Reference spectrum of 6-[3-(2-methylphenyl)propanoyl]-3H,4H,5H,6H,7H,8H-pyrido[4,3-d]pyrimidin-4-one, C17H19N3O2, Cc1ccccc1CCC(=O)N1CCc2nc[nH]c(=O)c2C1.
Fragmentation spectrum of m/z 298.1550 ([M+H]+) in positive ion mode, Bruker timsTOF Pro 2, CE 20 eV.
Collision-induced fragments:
DOMINANT (>30%)	152.0825	298.1555
INTERMEDIATE (5-30%)	135.0562	108.0452
MINOR (<5%)	123.0560
